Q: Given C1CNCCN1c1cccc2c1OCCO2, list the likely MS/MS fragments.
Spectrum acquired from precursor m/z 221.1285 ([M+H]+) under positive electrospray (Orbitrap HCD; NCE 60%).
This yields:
S over 30%: 122.060 [C7H8NO+] 150.055 [C8H8NO2+] 178.086 [C10H12NO2+]. M 5 to 30%: 44.049 [C2H6N+] 55.018 94.065 [C6H8N+] 106.065 [C7H8N+] 109.028 [C6H5O2+] 120.044 [C7H6NO+] 134.060 [C8H8NO+] 136.039 [C7H6NO2+] 164.070 [C9H10NO2+].
